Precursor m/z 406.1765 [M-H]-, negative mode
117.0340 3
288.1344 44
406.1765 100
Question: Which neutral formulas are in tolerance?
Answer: C18H34ClN3OS2 (+1.5 ppm), C23H25N3O4 (-1.8 ppm), C16H30N3O7P (+4.0 ppm); 49 CHNOPSFCl formulas within 5 ppm
Question: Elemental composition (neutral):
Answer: C23H25N3O4
Question: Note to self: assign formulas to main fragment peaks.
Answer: 288.1344 C15H18N3O3-
Question: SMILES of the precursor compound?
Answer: O=C(Nc1ccccc1C(=O)NCCCN1CCOCC1)c1cc2ccccc2o1
Question: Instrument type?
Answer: Orbitrap ID-X
Question: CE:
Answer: NCE 20
